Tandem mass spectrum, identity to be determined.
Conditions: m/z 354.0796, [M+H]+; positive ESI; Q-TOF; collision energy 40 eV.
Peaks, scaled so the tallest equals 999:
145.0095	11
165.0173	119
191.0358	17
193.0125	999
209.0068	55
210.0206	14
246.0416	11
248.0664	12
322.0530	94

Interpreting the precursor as [M+H]+ gives M = 354.0796 - 1.0073, i.e. 353.0723 Da.
Elemental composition C16H16FNO5S (-2.8 ppm, RDBE 9), picked from 114 formulas within 10 ppm.
Fragment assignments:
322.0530 C15H13FNO4S+, loss of methanol (CH4O)
209.0068 C10H6FO2S+, loss of C6H11NO3
165.0173 C9H6FS+, loss of C7H11NO5
With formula C16H16FNO5S, the structure that explains the spectrum is c1(COC)c(C(=O)N2CCOCC2C(=O)O)sc2cccc(F)c12.
